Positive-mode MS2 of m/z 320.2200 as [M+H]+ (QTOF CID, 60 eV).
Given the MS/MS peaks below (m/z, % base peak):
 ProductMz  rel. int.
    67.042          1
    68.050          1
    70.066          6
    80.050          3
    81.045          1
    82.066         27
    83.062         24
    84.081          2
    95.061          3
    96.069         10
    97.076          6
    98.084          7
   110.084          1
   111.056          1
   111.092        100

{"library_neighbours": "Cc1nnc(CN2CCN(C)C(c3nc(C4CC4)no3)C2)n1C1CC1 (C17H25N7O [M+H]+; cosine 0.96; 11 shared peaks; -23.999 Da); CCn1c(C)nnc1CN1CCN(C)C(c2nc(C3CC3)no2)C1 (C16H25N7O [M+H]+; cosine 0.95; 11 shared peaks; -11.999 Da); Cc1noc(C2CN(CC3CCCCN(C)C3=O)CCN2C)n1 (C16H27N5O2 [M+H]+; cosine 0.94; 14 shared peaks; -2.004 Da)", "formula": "C15H25N7O", "smiles": "Cc1noc(C2CN(Cc3ncnn3CC(C)C)CCN2C)n1"}
